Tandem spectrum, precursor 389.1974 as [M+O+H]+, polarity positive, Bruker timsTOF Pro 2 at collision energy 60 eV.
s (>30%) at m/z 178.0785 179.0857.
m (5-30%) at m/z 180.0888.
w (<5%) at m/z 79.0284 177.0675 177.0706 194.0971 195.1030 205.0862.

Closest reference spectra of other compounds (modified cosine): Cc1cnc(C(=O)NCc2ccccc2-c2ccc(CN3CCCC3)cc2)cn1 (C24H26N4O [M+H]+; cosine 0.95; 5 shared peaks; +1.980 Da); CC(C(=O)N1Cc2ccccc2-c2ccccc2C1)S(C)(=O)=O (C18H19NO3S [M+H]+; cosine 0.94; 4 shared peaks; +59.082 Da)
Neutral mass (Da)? 372.1950
Formula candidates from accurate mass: C23H24N4O (+0.5 ppm), C16H30F2O7 (-2.0 ppm), C21H29N2O2P (-3.9 ppm); 60 CHNOPSFCl formulas within 10 ppm
Elemental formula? C23H24N4O
Which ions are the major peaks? 194.0971 C14H12N+, 179.0857 C14H11+, 178.0785 C14H10+
Compound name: N-({4'-[(pyrrolidin-1-yl)methyl]-[1,1'-biphenyl]-2-yl}methyl)pyrazine-2-carboxamide
What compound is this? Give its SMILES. O=C(NCc1ccccc1-c1ccc(CN2CCCC2)cc1)c1cnccn1
